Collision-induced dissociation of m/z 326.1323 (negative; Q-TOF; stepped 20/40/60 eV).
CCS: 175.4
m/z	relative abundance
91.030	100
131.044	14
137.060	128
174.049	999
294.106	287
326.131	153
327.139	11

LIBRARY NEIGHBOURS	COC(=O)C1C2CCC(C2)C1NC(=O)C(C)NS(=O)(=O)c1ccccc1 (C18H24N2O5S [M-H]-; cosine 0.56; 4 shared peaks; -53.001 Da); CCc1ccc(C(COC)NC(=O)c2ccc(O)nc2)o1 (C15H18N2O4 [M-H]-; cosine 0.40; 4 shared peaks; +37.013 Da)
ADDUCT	[M-H]-
NEUTRAL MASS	327.1394
FORMULA	C15H19F2N3O3
NEUTRAL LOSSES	CH4O (methanol) to 294.106
SMILES	COC(=O)C1C2CCC(C2)C1NC(=O)c1cnn(C)c1C(F)F
